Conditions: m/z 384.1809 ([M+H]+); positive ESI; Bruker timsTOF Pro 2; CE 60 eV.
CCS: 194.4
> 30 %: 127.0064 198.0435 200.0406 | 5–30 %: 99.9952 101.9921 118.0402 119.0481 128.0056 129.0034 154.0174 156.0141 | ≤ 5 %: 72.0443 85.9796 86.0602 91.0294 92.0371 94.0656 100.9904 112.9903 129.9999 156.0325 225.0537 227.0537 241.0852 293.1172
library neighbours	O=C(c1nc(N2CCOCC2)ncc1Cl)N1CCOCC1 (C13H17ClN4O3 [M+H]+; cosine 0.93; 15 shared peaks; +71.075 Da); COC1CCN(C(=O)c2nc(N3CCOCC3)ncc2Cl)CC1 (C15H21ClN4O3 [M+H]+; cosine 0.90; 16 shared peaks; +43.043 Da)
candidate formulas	C14H27ClFN5O4 (+0.2 ppm), C23H21N5O (-2.6 ppm), C14H29N3O7S (+2.6 ppm), C17H26ClN5O3 (+3.1 ppm); 70 CHNOPSFCl formulas within 10 ppm
formula	C17H26ClN5O3
precursor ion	C17H27ClN5O3+
fragments	198.0435 C8H9ClN3O+; 154.0174 C6H5ClN3+; 118.0402 C6H4N3+
groups	amide; morpholine; pyrimidine; aryl chloride
name	2-{[5-chloro-2-(morpholin-4-yl)pyrimidin-4-yl]formamido}-N,N,4-trimethylpentanamide
smiles	CC(C)CC(NC(=O)c1nc(N2CCOCC2)ncc1Cl)C(=O)N(C)C
